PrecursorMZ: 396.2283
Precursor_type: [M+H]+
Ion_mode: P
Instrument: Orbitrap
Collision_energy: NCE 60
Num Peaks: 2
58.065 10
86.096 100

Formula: C23H29N3O3
Fragments: 86.096 C5H12N+; 58.065 C3H8N+
Name: CINPA1
Smiles: CCOC(=O)Nc1ccc2c(c1)N(C(=O)CN(CC)CC)c1ccccc1CC2
